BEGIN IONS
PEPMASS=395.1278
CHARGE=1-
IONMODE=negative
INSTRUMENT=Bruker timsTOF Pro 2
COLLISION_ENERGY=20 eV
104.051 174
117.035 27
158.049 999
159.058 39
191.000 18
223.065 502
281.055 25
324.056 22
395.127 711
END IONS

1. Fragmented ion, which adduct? [M-H]-
2. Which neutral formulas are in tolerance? C21H21ClN4O2 (-0.6 ppm), C20H25ClO6 (+2.8 ppm), C12H22F2N8OS2 (+6.2 ppm); 162 CHNOPSFCl formulas within 10 ppm
3. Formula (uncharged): C21H21ClN4O2
4. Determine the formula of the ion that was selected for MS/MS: C21H20ClN4O2-
5. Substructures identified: amide, aniline nitrogen, benzene ring, pyrrolidine, aryl chloride
6. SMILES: O=C(c1ccc(Cl)cc1NCc1noc(Cc2ccccc2)n1)N1CCCC1
7. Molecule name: N-[(5-benzyl-1,2,4-oxadiazol-3-yl)methyl]-5-chloro-2-(pyrrolidine-1-carbonyl)aniline
